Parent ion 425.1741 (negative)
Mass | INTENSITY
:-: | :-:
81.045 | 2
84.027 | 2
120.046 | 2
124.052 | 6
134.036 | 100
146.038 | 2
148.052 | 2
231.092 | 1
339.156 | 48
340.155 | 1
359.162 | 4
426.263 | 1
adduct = [M+HCOO]-
formula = C17H22F2N6O2
rdbe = 9
smiles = Cn1cc(C(=O)NCC2CCN(C(=O)c3ccnn3CC(F)F)CC2)cn1
instrument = Bruker timsTOF Pro 2
collision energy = 40 eV
ccs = 202.9
